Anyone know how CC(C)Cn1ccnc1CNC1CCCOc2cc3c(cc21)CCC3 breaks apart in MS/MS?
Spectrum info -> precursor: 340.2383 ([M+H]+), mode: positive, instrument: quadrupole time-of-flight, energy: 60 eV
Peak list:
BIG PEAKS [above 30% of base peak]: 159.0809	131.0859 | MID-SIZE PEAKS [5-30%]: 187.1126	147.0808	137.1078	117.0703	91.0545
Collision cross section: 180.6
